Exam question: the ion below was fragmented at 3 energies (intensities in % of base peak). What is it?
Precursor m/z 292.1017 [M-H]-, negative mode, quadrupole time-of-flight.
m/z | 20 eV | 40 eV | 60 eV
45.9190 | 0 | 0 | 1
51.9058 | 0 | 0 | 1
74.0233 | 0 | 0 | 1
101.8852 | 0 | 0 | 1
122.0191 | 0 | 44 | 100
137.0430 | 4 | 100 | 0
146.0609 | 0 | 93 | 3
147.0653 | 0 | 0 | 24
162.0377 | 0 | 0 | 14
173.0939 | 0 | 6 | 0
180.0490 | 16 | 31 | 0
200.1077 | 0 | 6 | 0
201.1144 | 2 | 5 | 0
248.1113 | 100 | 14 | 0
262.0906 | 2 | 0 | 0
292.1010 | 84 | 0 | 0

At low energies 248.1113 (C14H18NOS-) dominates the spectrum; 122.0191 (C7H6S-) does so at high energies.
{"fragments": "248.1113 C14H18NOS-, 180.0490 C9H10NOS-, 162.0377 C9H8NS-, 146.0609 C9H8NO-, 137.0430 C8H9S-, 122.0191 C7H6S-", "formula": "C15H19NO3S", "smiles": "CSCc1ccc(C(=O)N2CCC(C)(C(=O)O)C2)cc1"}
